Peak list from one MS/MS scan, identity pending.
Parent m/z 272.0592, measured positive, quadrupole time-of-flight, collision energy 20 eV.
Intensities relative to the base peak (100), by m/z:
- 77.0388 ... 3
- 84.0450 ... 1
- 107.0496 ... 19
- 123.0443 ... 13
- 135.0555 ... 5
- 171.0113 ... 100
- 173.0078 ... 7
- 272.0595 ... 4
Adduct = [M+H]+
Neutral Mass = 271.0514
Precursor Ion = C11H14NO5S+
Fragments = 171.0113 C7H7O3S+, 107.0496 C7H7O+
Diagnostic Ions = 77.0388 = phenyl
Formula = C11H13NO5S
Rdbe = 6
Groups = carboxylic acid, methoxy, sulfonamide, benzene ring
Smiles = COc1ccc(S(=O)(=O)N2CC(C(=O)O)C2)cc1
Name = 1-(4-methoxybenzenesulfonyl)azetidine-3-carboxylic acid
